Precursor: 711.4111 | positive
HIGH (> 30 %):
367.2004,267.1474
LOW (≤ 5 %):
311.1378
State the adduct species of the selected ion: [2M+Na]+
Enter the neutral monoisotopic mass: 344.2100
State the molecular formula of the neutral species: C20H28N2O3
Give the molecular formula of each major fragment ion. 367.2004 C20H28N2NaO3+, 267.1474 C15H20N2NaO+
Give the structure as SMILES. CC(C)(C)OC(=O)NC1(CC(=O)NC2CCc3ccccc32)CCC1
MS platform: Bruker timsTOF Pro 2
Collision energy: 40 eV
Collision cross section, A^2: 267.8
